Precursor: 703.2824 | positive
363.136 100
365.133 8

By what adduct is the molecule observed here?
[2M+Na]+
Proposed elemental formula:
C16H24N2O4S
Rings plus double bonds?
6
Which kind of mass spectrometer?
Bruker timsTOF Pro 2
Which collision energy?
20 eV
CCS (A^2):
256.2
